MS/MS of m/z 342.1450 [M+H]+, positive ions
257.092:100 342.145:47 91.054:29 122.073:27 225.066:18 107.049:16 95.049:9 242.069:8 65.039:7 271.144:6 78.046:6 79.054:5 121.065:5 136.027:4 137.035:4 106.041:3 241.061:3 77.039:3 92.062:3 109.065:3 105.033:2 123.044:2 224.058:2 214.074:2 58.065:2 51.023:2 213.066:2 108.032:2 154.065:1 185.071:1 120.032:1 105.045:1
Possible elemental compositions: C10H21ClFN7O3 (-0.4 ppm), C18H19N3O4 (+0.5 ppm), C12H20N7O3P (+3.5 ppm); 28 CHNOPSFCl formulas within 5 ppm
So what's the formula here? C18H19N3O4
Give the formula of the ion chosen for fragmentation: C18H20N3O4+
Peak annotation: 271.144 C16H19N2O2+; 257.092 C14H13N2O3+; 242.069 C13H10N2O3+; 225.066 C13H9N2O2+; 122.073 C8H10O+; 107.049 C7H7O+; 95.049 C6H7O+; 91.054 C7H7+
Proposed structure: c1cc(C)c(OC)cc1Oc1ccc(N2C(=O)NC(CC)C2=O)cn1
Name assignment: AUT1
MS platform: Orbitrap ID-X, MSn scans merged into one pseudo-MS2
Collision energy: NCE 20/40/45/60 merged
